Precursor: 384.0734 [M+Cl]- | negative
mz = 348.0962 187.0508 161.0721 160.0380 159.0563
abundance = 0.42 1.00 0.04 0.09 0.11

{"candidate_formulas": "C17H14F3N3O2 (+0.5 ppm), C16H25Cl2NOS (+1.7 ppm), C9H21FN3O8P (-3.0 ppm), C14H16ClN7O2 (-4.0 ppm); 46 CHNOPSFCl formulas within 5 ppm", "formula": "C17H14F3N3O2", "fragments": "348.0962 C17H13F3N3O2-; 161.0721 C9H9N2O-; 160.0380 C7H5F3N-; 159.0563 C9H7N2O-", "smiles": "Cc1cc(C)n(CC(=O)Nc2ccccc2C(F)(F)F)c(=O)c1C#N", "instrument": "Orbitrap ID-X", "collision_energy": "merged NCE 15/20/60"}
